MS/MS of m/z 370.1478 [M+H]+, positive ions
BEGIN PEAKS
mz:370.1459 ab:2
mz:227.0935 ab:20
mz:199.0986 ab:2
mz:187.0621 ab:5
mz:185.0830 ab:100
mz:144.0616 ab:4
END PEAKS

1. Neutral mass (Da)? 369.1401
2. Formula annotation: C19H17F2N5O
3. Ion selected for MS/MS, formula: C19H18F2N5O+
4. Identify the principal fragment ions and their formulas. 227.0935 C12H11N4O+; 144.0616 C7H8F2N+
5. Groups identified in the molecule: amide, nitrile, benzene ring, pyrazole, pyrimidine, aryl fluoride
6. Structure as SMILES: Cc1nc2c(C#N)cnn2c(C)c1CCC(=O)N(C)c1cc(F)ccc1F
7. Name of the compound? 3-{3-cyano-5,7-dimethylpyrazolo[1,5-a]pyrimidin-6-yl}-N-(2,5-difluorophenyl)-N-methylpropanamide
8. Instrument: Bruker timsTOF Pro 2
9. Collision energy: 40 eV
10. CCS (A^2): 187.4
